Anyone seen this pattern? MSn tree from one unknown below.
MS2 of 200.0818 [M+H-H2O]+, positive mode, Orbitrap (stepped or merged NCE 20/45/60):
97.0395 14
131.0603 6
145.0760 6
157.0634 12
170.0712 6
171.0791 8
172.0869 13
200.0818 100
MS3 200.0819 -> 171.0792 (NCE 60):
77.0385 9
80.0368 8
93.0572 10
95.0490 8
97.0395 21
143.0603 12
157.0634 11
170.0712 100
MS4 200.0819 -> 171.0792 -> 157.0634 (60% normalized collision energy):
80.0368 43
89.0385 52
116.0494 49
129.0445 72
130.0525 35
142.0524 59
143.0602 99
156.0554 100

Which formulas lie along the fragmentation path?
C11H10N3O+ -(CHO)-> C10H9N3+ -(CH2)-> C9H7N3+
Question: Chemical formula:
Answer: C11H11N3O2
Question: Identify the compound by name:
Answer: 2,5-dimethyl-1-(pyrimidin-2-yl)-1H-pyrrole-3-carboxylic acid
Question: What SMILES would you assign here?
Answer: O=C(O)c1cc(C)n(-c2ncccn2)c1C
